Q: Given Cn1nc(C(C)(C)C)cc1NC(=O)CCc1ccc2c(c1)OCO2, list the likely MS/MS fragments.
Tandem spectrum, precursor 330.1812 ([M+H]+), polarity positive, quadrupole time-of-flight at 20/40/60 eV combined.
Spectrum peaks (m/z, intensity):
{"m_z": [98.0715, 135.0446, 138.1031, 154.1345, 330.1817],
 "rel_int": [53.4, 17.2, 3.5, 46.9, 100.0],
 "assignment": ["C4H8N3+", "C8H7O2+", "C7H12N3+", "C8H16N3+", "C18H24N3O3+"]}
